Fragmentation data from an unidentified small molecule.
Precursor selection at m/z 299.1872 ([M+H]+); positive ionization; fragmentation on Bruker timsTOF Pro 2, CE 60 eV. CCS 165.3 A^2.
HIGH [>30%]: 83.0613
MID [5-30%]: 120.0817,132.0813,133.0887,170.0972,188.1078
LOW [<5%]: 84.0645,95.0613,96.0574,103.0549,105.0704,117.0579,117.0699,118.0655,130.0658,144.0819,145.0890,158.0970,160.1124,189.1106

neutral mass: 298.1794
precursor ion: C17H23N4O+
fragments: 188.1078 C12H14NO+; 120.0817 C8H10N+; 83.0613 C4H7N2+
formula: C17H22N4O
smiles: CC(NCc1cncn1C)c1ccc(N2CCCC2=O)cc1
